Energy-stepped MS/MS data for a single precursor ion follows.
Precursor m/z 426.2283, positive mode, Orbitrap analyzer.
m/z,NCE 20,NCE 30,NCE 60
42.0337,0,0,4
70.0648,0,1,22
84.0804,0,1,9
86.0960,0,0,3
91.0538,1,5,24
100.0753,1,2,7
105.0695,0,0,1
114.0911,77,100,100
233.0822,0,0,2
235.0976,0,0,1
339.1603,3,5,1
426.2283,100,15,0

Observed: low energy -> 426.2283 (C26H28N5O+) base peak; high energy -> 114.0911 (C6H12NO+) base peak.
ADDUCT: [M+H]+
FORMULA: C26H27N5O
SMILES: Cc1c(Cc2ccccc2)c(NCCN2CCOCC2)n2c(nc3ccccc32)c1C#N
